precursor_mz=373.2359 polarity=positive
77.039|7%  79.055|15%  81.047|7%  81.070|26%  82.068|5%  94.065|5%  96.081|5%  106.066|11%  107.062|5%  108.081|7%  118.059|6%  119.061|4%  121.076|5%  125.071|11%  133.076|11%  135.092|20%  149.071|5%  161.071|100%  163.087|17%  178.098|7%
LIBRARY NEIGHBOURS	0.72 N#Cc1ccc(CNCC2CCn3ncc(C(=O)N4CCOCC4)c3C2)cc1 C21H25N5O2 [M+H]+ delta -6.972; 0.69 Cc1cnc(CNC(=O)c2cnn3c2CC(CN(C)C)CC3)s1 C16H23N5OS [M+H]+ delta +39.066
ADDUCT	[M+H]+
FORMULA	C19H28N6O2
FRAGMENTS	163.087 C9H11N2O+; 161.071 C9H9N2O+; 135.092 C8H11N2+; 81.070 C6H9+; 79.055 C6H7+
GROUPS	amide, secondary amine, pyrazole
SMILES	C1(CNC2CCC(c3nc(CC)no3)CC2)CCn2ncc(C(N)=O)c2C1
INSTRUMENT	Bruker timsTOF Pro 2
COLLISION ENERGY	60 eV
CCS	188.2
